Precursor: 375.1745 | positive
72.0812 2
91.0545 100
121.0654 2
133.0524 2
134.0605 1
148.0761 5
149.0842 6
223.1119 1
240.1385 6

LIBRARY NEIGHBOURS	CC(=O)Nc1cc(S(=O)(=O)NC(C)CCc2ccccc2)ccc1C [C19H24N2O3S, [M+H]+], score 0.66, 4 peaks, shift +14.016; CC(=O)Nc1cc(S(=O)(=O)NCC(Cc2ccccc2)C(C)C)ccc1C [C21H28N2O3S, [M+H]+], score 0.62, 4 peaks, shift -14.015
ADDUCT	[M+H]+
CANDIDATE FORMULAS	C17H33ClF2S2 (-2.1 ppm), C20H26N2O3S (+2.2 ppm), C15H33Cl2N2O2P (+4.2 ppm), C17H30N2O3S2 (-6.8 ppm), C17H27ClF4O2 (+9.8 ppm); 90 CHNOPSFCl formulas within 10 ppm
FORMULA	C20H26N2O3S
DIAGNOSTIC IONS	91.0545 = benzyl/tropylium
SMILES	COc1ccc(C(CNS(=O)(=O)Cc2ccccc2)N2CCCC2)cc1
INSTRUMENT	Bruker timsTOF Pro 2
COLLISION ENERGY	40 eV
CCS	185.6
